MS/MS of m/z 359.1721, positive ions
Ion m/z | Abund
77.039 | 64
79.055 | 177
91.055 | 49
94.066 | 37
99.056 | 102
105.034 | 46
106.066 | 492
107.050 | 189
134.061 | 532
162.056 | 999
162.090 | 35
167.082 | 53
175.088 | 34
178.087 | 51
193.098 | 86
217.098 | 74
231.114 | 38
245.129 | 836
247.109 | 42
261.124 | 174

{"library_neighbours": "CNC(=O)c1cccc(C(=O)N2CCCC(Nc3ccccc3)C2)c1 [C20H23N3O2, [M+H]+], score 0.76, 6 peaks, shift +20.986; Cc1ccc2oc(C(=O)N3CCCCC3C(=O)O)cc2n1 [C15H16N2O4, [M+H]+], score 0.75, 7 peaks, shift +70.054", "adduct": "[M+H]+", "formula": "C18H22N4O4", "smiles": "CN(C(=O)c1cc(C2CC2)[nH]c(=O)c1)C1COCC1Oc1cnn(C)c1", "instrument": "Bruker timsTOF Pro 2", "collision_energy": "40 eV", "ccs": "182.3"}
